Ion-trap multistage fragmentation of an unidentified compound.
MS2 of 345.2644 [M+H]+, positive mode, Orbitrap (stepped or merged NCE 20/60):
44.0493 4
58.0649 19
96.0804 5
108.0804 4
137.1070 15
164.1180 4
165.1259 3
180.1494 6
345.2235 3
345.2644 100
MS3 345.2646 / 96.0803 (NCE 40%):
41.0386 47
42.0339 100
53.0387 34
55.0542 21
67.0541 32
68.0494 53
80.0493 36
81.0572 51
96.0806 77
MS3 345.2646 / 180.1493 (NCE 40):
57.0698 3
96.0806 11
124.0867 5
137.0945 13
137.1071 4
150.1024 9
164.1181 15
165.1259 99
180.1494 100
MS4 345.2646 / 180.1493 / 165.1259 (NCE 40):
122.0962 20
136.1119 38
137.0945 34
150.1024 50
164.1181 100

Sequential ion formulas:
C20H33N4O+, minus C14H23N3O gives C6H10N+
C20H33N4O+, minus C10H15NO gives C10H18N3+, minus CH3 gives C9H15N3+
Q: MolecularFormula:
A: C20H32N4O
Q: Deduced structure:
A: CC(C)(C)c1ccc(N2CC3CN(CC4CCCOC4)CC3C2)nn1
